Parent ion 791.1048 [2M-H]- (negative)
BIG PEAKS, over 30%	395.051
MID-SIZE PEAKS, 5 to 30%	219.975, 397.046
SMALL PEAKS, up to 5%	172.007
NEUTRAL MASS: 396.0562
FORMULA: C15H16N4O5S2
FRAGMENTS: 219.975 C6H6NO4S2-
NAME: N1-[4-methyl-3-(5-methylfuran-2-yl)-1H-pyrazol-5-yl]benzene-1,4-disulfonamide
SMILES: Cc1ccc(-c2n[nH]c(NS(=O)(=O)c3ccc(S(N)(=O)=O)cc3)c2C)o1
INSTRUMENT: Bruker timsTOF Pro 2
COLLISION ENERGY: 20/40/60 eV combined
CCS: 261.6
